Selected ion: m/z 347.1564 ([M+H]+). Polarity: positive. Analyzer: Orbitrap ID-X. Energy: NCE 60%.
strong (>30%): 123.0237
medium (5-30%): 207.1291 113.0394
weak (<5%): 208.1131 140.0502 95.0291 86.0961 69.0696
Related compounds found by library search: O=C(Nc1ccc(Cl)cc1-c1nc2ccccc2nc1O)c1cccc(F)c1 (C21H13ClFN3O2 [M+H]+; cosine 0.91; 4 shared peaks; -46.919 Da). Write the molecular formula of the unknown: C19H20F2N2O2. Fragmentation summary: 207.1291 C12H16FN2+; 123.0237 C7H4FO+; 86.0961 C5H12N+; 69.0696 C5H9+. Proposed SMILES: CC(C)(CNC(=O)c1cccc(F)c1)CNC(=O)c1cccc(F)c1.
